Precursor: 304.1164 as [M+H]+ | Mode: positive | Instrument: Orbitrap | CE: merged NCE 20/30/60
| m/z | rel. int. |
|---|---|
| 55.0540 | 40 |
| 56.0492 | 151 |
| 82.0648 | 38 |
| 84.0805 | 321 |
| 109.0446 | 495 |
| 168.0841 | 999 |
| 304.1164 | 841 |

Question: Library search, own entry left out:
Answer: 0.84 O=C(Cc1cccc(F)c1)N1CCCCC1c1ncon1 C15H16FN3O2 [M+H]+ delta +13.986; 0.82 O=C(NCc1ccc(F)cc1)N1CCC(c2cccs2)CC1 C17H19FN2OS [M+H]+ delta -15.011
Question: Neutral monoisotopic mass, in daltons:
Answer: 303.1093
Question: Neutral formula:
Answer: C17H18FNOS
Question: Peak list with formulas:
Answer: 168.0841 C9H14NS+, 109.0446 C7H6F+, 84.0805 C5H10N+, 56.0492 C3H6N+, 55.0540 C4H7+
Question: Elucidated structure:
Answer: O=C(Cc1ccc(F)cc1)N1CCC(c2ccsc2)CC1
